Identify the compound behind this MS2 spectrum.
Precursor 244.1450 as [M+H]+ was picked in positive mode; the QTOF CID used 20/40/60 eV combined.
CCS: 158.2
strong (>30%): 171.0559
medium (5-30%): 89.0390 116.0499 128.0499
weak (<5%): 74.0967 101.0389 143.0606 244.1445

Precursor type [M+H]+; M(neutral) = 244.1450 - 1.0073 = 243.1377 Da.
Mass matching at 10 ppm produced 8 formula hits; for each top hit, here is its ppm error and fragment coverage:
C6H19ClFN7 +1.1 ppm, 74%
C14H17N3O +2.3 ppm, 100%
C11H18FN3O2 -2.4 ppm, 2%
C9H17F4N3 +7.7 ppm, 2%
C7H14FN9 +8.7 ppm, 28%
C14H17N3O is favoured by the fragmentation data (+2.3 ppm; RDBE 8).
Explaining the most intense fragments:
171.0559 C10H7N2O+, loss of diethylamine (C4H11N)
128.0499 C9H6N+, loss of C5H12N2O
Fragment-to-structure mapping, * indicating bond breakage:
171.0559 *C(=O)Nc1cnc2ccccc2c1
128.0499 *c1cnc2ccccc2c1
In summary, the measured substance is CCN(CC)C(=O)Nc1cnc2ccccc2c1, of composition C14H17N3O.
